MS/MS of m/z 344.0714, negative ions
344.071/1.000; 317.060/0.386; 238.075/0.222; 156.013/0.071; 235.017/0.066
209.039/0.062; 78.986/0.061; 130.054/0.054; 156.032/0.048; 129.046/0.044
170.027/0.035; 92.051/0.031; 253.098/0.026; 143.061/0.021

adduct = [M-H]-
neutral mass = 345.0783
formula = C16H15N3O4S
smiles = Cc1occc1C(=O)Nc1cnn(-c2ccccc2S(C)(=O)=O)c1
name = N-[1-(2-methanesulfonylphenyl)-1H-pyrazol-4-yl]-2-methylfuran-3-carboxamide
instrument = Bruker timsTOF Pro 2
collision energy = stepped 20/40/60 eV
ccs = 183.6
